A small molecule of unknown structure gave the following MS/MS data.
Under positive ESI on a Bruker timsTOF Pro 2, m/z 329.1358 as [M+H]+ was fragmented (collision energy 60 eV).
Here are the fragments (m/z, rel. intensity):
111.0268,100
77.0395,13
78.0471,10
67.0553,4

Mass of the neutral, [M+H]+ basis: 329.1358 - 1.0073 = 328.1285 Da
Exam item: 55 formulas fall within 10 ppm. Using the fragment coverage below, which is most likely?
C23H20S -0.1 ppm, 100%
C17H19F3O3 -0.3 ppm, 100%
C15H21F5S +0.3 ppm, 100%
C15H24N2O2S2 +1.8 ppm, 100%
C20H18F2O2 +3.2 ppm, 100%
Both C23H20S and C15H24N2O2S2 rationalize the MS/MS pattern to the same extent, and the correct formula is C15H24N2O2S2 (+1.8 ppm, RDBE 5).
Interpretation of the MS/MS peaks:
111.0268 C6H7S+, loss of C9H18N2O2S
78.0471 C6H6+, loss of C9H19N2O2S2
77.0395 C6H5+, loss of C9H20N2O2S2
67.0553 C5H7+, loss of C10H18N2O2S2
Fragment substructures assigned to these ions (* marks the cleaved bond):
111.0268 *Cc1ccc(C)s1
Pretty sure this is C1CN(C2CCN(Cc3ccc(C)s3)CC2)CCS1(=O)=O - formula checks out as C15H24N2O2S2.
